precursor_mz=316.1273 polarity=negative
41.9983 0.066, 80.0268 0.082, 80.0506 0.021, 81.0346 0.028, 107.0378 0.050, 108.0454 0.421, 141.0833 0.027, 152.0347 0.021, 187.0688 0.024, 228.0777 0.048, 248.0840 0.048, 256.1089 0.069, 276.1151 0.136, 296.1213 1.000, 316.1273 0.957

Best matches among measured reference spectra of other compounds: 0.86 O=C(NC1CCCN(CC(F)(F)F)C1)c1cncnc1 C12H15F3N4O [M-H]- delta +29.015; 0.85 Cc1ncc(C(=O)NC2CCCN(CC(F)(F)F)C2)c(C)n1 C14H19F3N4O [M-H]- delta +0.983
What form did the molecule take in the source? [M-H]-
Formula: C14H18F3N3O2
Unsaturation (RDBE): 6
Substructures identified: amide, tertiary amine, pyridine, piperidine, trifluoromethyl
Inferred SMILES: C1(NC(=O)c2ccc(=O)n(C)c2)CCN(CC(F)(F)F)CC1
Instrument: Orbitrap ID-X, MSn scans merged into one pseudo-MS2
Which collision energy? merged NCE 20/30/40/60
